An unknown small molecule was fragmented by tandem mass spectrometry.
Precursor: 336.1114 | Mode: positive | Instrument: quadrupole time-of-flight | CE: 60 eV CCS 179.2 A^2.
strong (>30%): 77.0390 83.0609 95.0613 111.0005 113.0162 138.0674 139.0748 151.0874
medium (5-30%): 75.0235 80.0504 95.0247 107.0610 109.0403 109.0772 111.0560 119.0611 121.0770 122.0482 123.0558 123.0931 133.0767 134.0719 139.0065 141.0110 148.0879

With [M+H]+ as the ion type, we get M = 336.1114 - 1.0073 = 335.1041.
Formula: C16H18ClN3O3, +1.4 ppm, RDBE 9 (one of 72 candidates at 10 ppm).
Sub-formulas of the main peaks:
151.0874 C8H11N2O+, loss of C8H8ClNO2
111.0005 C6H4Cl+, loss of C10H15N3O3
95.0613 C5H7N2+, loss of C11H12ClNO3
83.0609 C4H7N2+, loss of C12H12ClNO3
77.0390 C6H5+, loss of C10H14ClN3O3; phenyl
What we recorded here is 2-(2-chlorophenoxy)-N-[(2S,3S)-2-(1-methyl-1H-pyrazol-5-yl)oxolan-3-yl]acetamide, with formula C16H18ClN3O3 and SMILES Cn1nccc1C1OCCC1NC(=O)COc1ccccc1Cl.
